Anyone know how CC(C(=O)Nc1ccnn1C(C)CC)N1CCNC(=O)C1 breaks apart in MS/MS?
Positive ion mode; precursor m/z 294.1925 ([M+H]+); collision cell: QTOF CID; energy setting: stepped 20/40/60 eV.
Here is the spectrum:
```text
70.0654|0.09 C4H8N+
82.0654|0.04 C5H8N+
84.0559|0.13 C3H6N3+
84.0682|0.03 C4H8N2+
99.0919|0.50 C5H11N2+
110.0715|0.04 C5H8N3+
127.0869|1.00 C6H11N2O+
140.1187|0.12 C7H14N3+
152.1184|0.05 C8H14N3+
210.1354|0.17 C9H16N5O+
238.1300|0.17 C10H16N5O2+
266.1976|0.06 C13H24N5O+
294.1927|0.21 C14H24N5O2+
```
Collision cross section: 165.7
